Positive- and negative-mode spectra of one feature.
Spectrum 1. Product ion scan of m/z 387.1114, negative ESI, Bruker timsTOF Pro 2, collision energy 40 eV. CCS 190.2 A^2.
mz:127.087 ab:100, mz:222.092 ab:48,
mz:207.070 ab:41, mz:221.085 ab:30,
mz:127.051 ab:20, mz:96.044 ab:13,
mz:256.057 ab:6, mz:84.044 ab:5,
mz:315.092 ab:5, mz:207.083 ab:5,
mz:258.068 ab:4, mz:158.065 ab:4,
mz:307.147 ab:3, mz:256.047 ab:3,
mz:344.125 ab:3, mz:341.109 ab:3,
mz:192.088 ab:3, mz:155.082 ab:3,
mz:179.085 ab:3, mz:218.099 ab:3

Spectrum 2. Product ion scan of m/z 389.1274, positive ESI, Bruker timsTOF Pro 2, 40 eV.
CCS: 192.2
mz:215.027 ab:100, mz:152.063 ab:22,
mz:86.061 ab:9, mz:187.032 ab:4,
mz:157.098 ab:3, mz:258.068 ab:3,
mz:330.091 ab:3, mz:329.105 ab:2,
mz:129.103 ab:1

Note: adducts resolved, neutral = 388.1187 from 387.1114 as [M-H]-; 388.1201 from 389.1274 as [M+H]+.
FORMULA	C20H21ClN2O4
FRAGMENTS	from the [M-H]- precursor, 222.092 C15H12NO-, 221.085 C12H14ClN2-, 127.087 C6H11N2O-, 127.051 C5H7N2O2-, 96.044 C5H6NO-
SMILES	c1ccc(-c2ccc(Cl)c(C(=O)N(CCNC(C)=O)C(C)C(=O)O)c2)cc1
NAME	2-(1-{4-chloro-[1,1'-biphenyl]-3-yl}-N-(2-acetamidoethyl)formamido)propanoic acid
